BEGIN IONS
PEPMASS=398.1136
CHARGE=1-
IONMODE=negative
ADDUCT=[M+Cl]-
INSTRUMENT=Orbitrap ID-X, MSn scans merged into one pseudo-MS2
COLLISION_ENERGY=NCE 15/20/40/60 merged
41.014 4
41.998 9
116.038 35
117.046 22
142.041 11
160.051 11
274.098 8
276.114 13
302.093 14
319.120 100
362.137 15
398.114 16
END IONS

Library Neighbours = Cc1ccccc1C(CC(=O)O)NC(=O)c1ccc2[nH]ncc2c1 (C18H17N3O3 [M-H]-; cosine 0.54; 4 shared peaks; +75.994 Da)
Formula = C18H17N7O2
Fragments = 362.137 C18H16N7O2-, 41.998 CNO-, 41.014 CHN2-
Smiles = NC(=O)C1Cc2ccccc2CN1C(=O)c1cccc(-n2nnnc2N)c1
